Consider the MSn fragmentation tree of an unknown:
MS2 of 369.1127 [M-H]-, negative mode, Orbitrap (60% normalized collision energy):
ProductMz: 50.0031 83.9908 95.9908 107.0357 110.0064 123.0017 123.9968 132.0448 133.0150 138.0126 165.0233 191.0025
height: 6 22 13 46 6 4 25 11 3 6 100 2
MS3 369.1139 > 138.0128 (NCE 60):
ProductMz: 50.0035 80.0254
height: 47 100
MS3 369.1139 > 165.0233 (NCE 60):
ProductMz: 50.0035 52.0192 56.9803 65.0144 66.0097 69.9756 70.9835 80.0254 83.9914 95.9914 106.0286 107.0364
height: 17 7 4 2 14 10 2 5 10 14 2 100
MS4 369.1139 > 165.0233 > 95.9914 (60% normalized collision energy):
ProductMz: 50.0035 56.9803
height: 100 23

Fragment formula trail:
C17H17N6O2S- -(C11H12N2O2)-> C6H5N4S-
Neutral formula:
C17H18N6O2S
Canonical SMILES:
CN(C)C(=O)Cc1ccccc1NC(=O)Nc1cn[nH]c1-c1nccs1
